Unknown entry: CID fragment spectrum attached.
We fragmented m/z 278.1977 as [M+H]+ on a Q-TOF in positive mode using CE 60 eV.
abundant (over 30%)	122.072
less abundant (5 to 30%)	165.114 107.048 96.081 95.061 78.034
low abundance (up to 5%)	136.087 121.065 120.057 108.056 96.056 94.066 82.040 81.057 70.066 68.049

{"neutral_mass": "277.1903", "formula": "C14H23N5O", "rdbe": "6", "groups": "amide; tertiary amine; piperidine", "smiles": "O=C(CN1CCC(c2ncn[nH]2)CC1)N1CCCCC1"}
